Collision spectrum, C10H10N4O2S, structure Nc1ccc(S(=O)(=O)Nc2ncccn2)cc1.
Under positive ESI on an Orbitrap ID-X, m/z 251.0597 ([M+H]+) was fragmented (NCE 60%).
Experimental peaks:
major [>30%]:
108.0440 / 96.0552 [C4H6N3+] / 92.0491 [C6H6N+] / 65.0382
moderate [5-30%]:
110.0597 / 80.0491
minor [<5%]:
97.0393 / 94.0648 [C6H8N+] / 93.0569 [C6H7N+] / 67.0287
